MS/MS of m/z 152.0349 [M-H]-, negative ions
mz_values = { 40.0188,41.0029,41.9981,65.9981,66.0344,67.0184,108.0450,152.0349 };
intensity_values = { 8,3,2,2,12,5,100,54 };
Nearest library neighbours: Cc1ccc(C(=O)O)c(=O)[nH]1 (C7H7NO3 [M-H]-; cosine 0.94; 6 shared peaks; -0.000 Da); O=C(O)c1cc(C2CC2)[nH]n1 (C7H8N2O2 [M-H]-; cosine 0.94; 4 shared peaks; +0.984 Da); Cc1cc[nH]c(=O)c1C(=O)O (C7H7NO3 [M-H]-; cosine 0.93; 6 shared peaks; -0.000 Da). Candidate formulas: C5H9F2NS (-1.3 ppm), C7H7NO3 (-2.7 ppm). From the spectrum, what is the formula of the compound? C7H7NO3. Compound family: Benzoic acids and derivatives. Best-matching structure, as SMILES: Nc1ccc(C(=O)O)c(O)c1. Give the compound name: 4-Aminosalicylic acid. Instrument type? Orbitrap ID-X. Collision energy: stepped or merged NCE 20/30/60.
